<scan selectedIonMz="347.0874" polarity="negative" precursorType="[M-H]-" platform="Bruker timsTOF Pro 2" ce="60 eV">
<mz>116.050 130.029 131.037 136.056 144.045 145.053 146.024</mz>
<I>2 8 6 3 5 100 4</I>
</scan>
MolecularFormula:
C17H17FN2O3S
What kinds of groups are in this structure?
lactam, sulfonamide, benzene ring, aryl fluoride
Give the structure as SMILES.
CN1C(=O)Cc2cc(S(=O)(=O)NCCc3ccc(F)cc3)ccc21
